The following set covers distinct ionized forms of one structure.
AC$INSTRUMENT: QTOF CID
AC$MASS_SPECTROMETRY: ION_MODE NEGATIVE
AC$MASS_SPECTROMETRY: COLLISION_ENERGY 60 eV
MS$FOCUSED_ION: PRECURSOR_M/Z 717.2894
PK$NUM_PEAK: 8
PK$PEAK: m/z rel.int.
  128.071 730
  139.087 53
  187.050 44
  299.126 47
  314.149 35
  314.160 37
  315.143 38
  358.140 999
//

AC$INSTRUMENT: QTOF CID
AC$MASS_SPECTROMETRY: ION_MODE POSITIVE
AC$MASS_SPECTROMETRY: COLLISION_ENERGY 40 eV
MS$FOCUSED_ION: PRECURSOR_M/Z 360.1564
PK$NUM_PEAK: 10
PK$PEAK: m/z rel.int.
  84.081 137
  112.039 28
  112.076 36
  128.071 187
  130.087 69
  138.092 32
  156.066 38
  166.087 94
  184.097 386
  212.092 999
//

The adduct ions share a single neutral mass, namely 359.1483 from 717.2894 as [2M-H]-, 359.1491 from 360.1564 as [M+H]+.
{"formula": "C18H21N3O5", "fragments": "from the [2M-H]- precursor, 358.140 C18H20N3O5-; 314.149 C17H20N3O3-; 187.050 C10H7N2O2-; 128.071 C6H10NO2-", "smiles": "COc1ccc(-c2noc(CCC(=O)N3CCC(C)(C(=O)O)C3)n2)cc1", "name": "1-{3-[3-(4-methoxyphenyl)-1,2,4-oxadiazol-5-yl]propanoyl}-3-methylpyrrolidine-3-carboxylic acid"}
